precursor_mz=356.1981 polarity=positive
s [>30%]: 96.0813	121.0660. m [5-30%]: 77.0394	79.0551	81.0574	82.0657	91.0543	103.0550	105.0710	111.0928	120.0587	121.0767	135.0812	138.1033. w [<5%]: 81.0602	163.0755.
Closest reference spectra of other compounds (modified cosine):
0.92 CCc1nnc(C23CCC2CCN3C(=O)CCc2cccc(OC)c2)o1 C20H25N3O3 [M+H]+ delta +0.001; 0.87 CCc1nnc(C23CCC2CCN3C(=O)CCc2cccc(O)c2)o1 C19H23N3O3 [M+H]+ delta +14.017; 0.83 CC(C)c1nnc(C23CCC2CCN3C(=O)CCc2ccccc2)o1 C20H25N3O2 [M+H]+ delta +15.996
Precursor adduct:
[M+H-H2O]+
So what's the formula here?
C18H24FN7O
What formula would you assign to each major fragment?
105.0710 C8H9+; 96.0813 C6H10N+; 82.0657 C5H8N+
Canonical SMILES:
O=C(NCC12CCCC1CN(c1ccc3nnnn3n1)C2)C1(F)CCCC1
MS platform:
Bruker timsTOF Pro 2
Energy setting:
60 eV
CCS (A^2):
178.7
